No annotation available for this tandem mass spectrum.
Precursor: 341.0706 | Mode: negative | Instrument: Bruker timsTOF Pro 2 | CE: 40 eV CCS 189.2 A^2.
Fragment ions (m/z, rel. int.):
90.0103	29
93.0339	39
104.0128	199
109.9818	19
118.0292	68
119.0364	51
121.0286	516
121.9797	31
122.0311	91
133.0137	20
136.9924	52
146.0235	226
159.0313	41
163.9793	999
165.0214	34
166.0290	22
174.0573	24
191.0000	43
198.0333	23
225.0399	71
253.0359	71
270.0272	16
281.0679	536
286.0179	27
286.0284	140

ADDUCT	[M-H]-
NEUTRAL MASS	342.0787
PRECURSOR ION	C16H13N4O3S-
FORMULA	C16H14N4O3S
RDBE	12
SMILES	c1(CC(=O)Nc2nc3n(c2C#N)CCS3)ccc2c(c1)OCCO2
